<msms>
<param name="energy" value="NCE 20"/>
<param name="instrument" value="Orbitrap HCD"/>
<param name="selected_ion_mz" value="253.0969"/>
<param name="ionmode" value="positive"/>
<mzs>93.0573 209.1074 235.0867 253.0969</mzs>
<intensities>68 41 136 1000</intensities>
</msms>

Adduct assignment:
[M+H]+
Anyone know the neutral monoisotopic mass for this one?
252.0899
Which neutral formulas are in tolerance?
C15H12N2O2 (-1.0 ppm), C6H14FN6O2P (-1.4 ppm), C7H16N4O4S (+1.6 ppm), C8H12N8S (-3.7 ppm); 11 CHNOPSFCl formulas within 5 ppm
So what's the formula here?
C15H12N2O2
Candidate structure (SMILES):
O=C(O)c1cc2ccccc2n1Cc1ccncc1
